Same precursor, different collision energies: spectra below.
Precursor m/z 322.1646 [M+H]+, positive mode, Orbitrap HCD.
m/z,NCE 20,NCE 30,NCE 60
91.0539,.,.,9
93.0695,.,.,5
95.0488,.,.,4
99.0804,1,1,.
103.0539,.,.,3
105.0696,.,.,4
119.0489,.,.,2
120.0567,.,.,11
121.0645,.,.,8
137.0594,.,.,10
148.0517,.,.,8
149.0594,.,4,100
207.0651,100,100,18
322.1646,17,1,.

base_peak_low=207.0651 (C11H11O4+); base_peak_high=149.0594 (C9H9O2+)
Give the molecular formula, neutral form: C17H23NO5. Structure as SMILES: Cc1cc(C(=O)NC(C)C2CCCO2)cc(C)c1OCC(=O)O.
